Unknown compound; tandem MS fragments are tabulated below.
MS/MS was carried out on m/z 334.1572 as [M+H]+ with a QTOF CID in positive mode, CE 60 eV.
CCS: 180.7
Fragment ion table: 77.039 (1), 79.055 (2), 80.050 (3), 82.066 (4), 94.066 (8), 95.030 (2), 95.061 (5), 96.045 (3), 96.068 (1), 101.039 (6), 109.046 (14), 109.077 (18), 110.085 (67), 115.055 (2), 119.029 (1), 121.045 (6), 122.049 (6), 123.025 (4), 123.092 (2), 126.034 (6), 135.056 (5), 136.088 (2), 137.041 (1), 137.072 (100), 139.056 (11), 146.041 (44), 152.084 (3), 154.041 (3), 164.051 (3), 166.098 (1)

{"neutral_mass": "333.1489", "precursor_ion": "C17H21FN3O3+", "fragments": "146.041 C9H5FN+, 139.056 C8H8FO+, 123.025 C7H4FO+, 121.045 C8H6F+, 110.085 C6H10N2+, 109.046 C7H6F+, 95.061 C5H7N2+, 94.066 C6H8N+", "diagnostic_ions": "109.046 = fluorobenzyl", "formula": "C17H20FN3O3", "rdbe": "9", "groups": "ester, amide, methoxy, benzene ring, pyrazole, aryl fluoride", "smiles": "COC(=O)C(CNC(=O)c1c(C)nn(C)c1C)c1ccc(F)cc1"}
